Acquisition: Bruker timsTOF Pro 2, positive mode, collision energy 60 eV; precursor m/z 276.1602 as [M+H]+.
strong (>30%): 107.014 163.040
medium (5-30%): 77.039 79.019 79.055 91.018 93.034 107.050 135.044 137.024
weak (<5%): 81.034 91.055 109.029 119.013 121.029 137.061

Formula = C16H21NO3
Groups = amide; benzene ring
Smiles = CC(C)C1(CNC(=O)c2cccc3c2OCCO3)CC1
